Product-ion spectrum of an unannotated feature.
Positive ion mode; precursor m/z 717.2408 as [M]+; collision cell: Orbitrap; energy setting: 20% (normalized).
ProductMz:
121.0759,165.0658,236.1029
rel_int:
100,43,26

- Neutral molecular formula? C35H35F2N8O5S+
- Title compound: Isavuconazonium
- SMILES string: CNCC(=O)OCc1cccnc1N(C)C(=O)OC(C)[n+]1cnn(CC(O)(c2cc(F)ccc2F)C(C)c2nc(-c3ccc(C#N)cc3)cs2)c1
